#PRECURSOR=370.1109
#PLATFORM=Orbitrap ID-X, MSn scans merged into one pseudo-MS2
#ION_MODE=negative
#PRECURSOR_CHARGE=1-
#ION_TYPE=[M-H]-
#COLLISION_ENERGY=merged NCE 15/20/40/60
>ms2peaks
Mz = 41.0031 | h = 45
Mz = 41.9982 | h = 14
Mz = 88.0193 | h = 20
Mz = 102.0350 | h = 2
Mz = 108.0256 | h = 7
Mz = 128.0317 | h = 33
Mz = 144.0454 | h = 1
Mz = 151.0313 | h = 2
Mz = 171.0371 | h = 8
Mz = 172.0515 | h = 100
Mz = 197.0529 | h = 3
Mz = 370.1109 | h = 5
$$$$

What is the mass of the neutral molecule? 371.1194. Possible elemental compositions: C18H15F2N5O2 (-3.2 ppm), C11H20F6N3O2P (-4.2 ppm), C10H16F3N7O5 (+4.5 ppm); 52 CHNOPSFCl formulas within 5 ppm. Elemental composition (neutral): C18H15F2N5O2. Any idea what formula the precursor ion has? C18H14F2N5O2-. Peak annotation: 172.0515 C9H6N3O-; 171.0371 C7H5F2N2O-; 128.0317 C6H4F2N-; 108.0256 C6H3FN-; 88.0193 C6H2N-; 41.9982 CNO-; 41.0031 C2HO-. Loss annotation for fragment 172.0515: C9H8F2N2O. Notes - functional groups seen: urea, benzene ring, pyridine, aryl fluoride. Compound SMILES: O=C(NCCn1nc(-c2cccnc2)ccc1=O)Nc1ccc(F)cc1F.
